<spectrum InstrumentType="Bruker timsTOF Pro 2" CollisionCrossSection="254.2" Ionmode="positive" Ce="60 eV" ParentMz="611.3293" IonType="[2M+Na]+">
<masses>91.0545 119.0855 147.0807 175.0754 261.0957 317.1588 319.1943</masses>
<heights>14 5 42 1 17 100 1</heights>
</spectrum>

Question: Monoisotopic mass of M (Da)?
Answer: 294.1692
Question: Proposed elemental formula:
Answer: C14H22N4O3
Question: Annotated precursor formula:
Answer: C28H44N8NaO6+
Question: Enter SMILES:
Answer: CC(C)(C)n1cc(C(=O)N2CC(OC)CC2C(N)=O)cn1
